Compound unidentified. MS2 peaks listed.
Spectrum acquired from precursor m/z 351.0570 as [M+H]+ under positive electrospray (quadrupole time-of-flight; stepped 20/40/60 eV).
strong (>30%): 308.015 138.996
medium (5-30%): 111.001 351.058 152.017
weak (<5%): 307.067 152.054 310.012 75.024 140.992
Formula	C16H15ClN2O3S
Rdbe	10
Smiles	CN1CCc2c(sc(NC(=O)c3ccc(Cl)cc3)c2C(=O)O)C1
Name	2-(4-chlorobenzamido)-6-methyl-4H,5H,6H,7H-thieno[2,3-c]pyridine-3-carboxylic acid
